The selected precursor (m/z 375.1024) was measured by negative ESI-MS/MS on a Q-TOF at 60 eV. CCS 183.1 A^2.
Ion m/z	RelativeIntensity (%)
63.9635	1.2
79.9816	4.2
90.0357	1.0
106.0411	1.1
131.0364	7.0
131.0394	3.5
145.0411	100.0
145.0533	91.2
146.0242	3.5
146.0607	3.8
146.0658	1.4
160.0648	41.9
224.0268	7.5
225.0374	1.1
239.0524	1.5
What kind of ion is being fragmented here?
[M-H]-
Which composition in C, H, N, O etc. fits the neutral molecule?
C18H20N2O5S
Please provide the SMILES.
COc1ccc(CNS(=O)(=O)c2ccc3c(c2)CC(=O)N3C)cc1OC
